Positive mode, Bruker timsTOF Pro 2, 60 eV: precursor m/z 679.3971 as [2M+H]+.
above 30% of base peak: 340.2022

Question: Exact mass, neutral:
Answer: 339.1947
Question: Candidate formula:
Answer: C20H25N3O2
